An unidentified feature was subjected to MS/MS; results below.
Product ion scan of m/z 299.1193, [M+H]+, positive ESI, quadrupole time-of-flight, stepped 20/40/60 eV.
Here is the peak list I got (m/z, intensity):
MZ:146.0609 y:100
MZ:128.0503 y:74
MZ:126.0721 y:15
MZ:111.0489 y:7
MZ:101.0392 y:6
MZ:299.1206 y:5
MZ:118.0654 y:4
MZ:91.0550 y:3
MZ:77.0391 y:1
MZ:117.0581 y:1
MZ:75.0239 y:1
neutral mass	298.1118
precursor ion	C17H16FN2O2+
fragments	126.0721 C7H9FN+, 118.0654 C8H8N+, 111.0489 C6H6FN+
formula	C17H15FN2O2
rdbe	11
groups	amide, lactam, benzene ring, aryl fluoride
smiles	CN(C(=O)C1CC(=O)Nc2ccccc21)c1ccccc1F
